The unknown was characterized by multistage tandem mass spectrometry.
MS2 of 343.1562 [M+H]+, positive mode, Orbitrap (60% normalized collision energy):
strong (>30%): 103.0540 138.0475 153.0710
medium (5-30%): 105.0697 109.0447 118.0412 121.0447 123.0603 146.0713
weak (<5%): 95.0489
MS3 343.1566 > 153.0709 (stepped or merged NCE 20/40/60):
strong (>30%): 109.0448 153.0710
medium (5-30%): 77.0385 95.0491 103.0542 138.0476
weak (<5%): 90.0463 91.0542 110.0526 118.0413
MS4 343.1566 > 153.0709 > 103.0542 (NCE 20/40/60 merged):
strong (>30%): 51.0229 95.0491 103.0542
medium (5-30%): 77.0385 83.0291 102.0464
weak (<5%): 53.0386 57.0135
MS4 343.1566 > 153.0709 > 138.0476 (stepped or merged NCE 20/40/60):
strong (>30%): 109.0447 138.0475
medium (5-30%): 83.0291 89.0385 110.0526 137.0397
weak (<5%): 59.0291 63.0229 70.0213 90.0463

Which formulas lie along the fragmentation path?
C18H20FN4O2+ -(C9H10N4O)-> C9H10FO+ -(CH3FO)-> C8H7+
C18H20FN4O2+ -(C9H10N4O)-> C9H10FO+ -(CH3)-> C8H7FO+
Neutral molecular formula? C18H19FN4O2
Structure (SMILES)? c1(C(C)NC(=O)Cn2nc(C)c3cccnc32)ccc(OC)c(F)c1
